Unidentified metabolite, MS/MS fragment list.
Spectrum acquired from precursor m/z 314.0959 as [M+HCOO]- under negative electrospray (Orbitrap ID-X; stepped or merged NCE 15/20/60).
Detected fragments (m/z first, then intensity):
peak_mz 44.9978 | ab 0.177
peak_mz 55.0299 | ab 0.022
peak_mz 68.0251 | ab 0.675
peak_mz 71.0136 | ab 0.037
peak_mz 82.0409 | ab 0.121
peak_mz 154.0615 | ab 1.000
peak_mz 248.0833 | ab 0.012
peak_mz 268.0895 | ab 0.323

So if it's [M+HCOO]-, the molecule itself is 314.0959 - 44.9982 = 269.0977 Da.
5 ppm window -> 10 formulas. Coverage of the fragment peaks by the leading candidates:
C12H13F2N3O2 +0.4 ppm, 100%
C7H14ClF2N7 +3.6 ppm, 100%
C15H15N3S -3.6 ppm, 86%
C15H12FN3O +4.7 ppm, 100%
Tied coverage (C12H13F2N3O2 / C7H14ClF2N7). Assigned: C12H13F2N3O2 | +0.4 ppm | RDBE 7
My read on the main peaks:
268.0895 C12H12F2N3O2-, loss of formic acid from the adduct (CH2O2)
154.0615 C6H8N3O2-, loss of C7H6F2O2
82.0409 C3H4N3-, loss of C10H10F2O4
71.0136 C3H3O2-, loss of C10H11F2N3O2
68.0251 C2H2N3-, loss of C11H12F2O4
Conclusion: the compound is CC(O)C(O)(Cn1cncn1)c1ccc(F)cc1F, formula C12H13F2N3O2.
